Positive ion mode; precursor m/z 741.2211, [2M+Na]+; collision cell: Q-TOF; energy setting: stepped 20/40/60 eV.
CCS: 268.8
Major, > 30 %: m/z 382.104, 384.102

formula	C17H18ClN5O2
precursor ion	C34H36Cl2N10NaO4+
fragments	382.104 C17H18ClN5NaO2+
